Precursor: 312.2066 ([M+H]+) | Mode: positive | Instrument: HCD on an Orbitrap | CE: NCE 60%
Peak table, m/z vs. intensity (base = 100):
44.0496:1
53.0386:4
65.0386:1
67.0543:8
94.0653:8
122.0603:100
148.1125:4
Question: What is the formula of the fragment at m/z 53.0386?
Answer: C4H5+
Question: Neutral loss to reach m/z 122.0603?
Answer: C12H18N2
Question: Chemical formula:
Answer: C19H25N3O
Question: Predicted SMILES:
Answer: CCc1ccc(C2CN(C(=O)c3cc(C)[nH]c3C)CCN2)cc1
